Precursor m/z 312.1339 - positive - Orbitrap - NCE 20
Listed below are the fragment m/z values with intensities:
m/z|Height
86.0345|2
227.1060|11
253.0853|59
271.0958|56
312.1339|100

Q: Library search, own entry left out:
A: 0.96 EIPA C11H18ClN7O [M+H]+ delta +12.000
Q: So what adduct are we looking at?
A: [M+H]+
Q: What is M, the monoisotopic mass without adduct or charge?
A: 311.1261
Q: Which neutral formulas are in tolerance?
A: C14H21ClF3NO (+0.8 ppm), C12H18ClN7O (+1.6 ppm), C11H23Cl2N5O (-4.3 ppm); 19 CHNOPSFCl formulas within 5 ppm
Q: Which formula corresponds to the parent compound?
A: C12H18ClN7O
Q: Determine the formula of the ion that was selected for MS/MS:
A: C12H19ClN7O+
Q: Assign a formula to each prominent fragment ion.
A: 253.0853 C11H14ClN4O+; 227.1060 C10H16ClN4+
Q: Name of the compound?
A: n,n-hexamethyleneamiloride
Q: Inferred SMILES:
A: NC(N)=NC(=O)c1nc(Cl)c(N2CCCCCC2)nc1N
